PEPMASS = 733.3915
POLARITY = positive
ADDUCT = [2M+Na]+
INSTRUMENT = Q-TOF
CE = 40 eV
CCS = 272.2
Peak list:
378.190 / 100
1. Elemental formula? C19H25N5O2
2. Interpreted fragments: 378.190 C19H25N5NaO2+
